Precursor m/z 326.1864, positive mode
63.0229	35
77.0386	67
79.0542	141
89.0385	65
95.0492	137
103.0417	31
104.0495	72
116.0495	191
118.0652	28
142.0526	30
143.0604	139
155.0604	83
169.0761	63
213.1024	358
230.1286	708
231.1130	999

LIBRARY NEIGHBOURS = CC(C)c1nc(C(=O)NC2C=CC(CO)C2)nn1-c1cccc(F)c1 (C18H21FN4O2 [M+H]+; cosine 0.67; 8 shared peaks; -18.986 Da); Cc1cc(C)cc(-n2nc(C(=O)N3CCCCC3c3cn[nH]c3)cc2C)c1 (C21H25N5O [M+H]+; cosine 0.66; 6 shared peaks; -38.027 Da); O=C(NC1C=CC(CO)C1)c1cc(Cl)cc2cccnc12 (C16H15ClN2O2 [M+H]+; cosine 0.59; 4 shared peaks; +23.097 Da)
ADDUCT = [M+H]+
NEUTRAL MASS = 325.1790
FORMULA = C19H23N3O2
FRAGMENTS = 231.1130 C13H15N2O2+; 230.1286 C13H16N3O+; 213.1024 C13H13N2O+; 155.0604 C10H7N2+; 143.0604 C9H7N2+; 104.0495 C7H6N+; 95.0492 C6H7O+; 79.0542 C6H7+
SMILES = CC(C)c1cc(C(=O)NC2C=CC(CO)C2)nn1-c1ccccc1
INSTRUMENT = Orbitrap ID-X, MSn scans merged into one pseudo-MS2
COLLISION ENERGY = stepped or merged NCE 15/20/40/60
